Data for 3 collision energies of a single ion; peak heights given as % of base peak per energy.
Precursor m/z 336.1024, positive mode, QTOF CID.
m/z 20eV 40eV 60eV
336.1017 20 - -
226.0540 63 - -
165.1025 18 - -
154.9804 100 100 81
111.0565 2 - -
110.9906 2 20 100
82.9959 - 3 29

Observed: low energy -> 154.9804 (C6H3O3S+) base peak; high energy -> 110.9906 (C5H3OS+) base peak.
Precursor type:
[M+H]+
Which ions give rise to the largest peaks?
226.0540 C10H12NO3S+; 165.1025 C9H13N2O+; 154.9804 C6H3O3S+; 110.9906 C5H3OS+; 82.9959 C4H3S+
Assigned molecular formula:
C15H17N3O4S
SMILES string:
O=C(NC(c1nc(C2CC2)no1)C(C)C)c1ccc(C(=O)O)s1
